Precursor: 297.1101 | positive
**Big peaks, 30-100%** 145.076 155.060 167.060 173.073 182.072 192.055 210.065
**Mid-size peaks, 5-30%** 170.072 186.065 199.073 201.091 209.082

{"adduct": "[M+H]+", "formula": "C14H12N6O2", "groups": "amide; benzene ring; pyridine", "smiles": "C(=O)(Nc1cccc(NC(C)=O)c1)c1ccc2nnnn2c1", "instrument": "Bruker timsTOF Pro 2", "collision_energy": "40 eV", "ccs": "239.2"}
